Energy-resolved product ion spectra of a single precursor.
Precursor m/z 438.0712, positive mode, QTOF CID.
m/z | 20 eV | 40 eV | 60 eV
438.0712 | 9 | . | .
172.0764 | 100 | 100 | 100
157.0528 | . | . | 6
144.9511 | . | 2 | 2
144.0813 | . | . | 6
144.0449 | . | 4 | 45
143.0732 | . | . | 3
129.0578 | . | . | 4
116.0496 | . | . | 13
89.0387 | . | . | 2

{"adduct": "[M+H]+", "fragments": "172.0764 C11H10NO+; 144.0449 C9H6NO+; 116.0496 C8H6N+", "formula": "C19H20ClN3O3S2", "name": "3-{4-[(5-chlorothiophen-2-yl)sulfonyl]piperazine-1-carbonyl}-1-ethyl-1H-indole", "smiles": "CCn1cc(C(=O)N2CCN(S(=O)(=O)c3ccc(Cl)s3)CC2)c2ccccc21"}
